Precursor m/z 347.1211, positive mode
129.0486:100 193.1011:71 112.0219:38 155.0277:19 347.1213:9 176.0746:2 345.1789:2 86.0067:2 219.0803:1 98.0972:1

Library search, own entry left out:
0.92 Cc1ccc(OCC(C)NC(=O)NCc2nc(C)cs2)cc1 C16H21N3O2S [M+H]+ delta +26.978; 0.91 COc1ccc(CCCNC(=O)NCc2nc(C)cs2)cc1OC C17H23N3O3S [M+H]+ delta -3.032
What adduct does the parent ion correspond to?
[M+H]+
Which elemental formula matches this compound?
C13H22N4O3S2
Which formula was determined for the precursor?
C13H23N4O3S2+
Elucidated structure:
O=C(NC(C)c1nccs1)NC1CCCCC1NS(C)(=O)=O
MS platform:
Bruker timsTOF Pro 2
CE:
20 eV
CCS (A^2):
173.9
